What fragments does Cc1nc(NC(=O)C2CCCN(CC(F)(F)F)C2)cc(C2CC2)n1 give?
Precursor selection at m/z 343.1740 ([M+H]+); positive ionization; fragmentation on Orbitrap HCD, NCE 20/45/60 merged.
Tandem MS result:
68.049	37
82.065	32
97.065	146
109.076	91
116.049	41
138.052	34
150.102	999
151.087	35
166.084	103
228.058	30
343.173	436
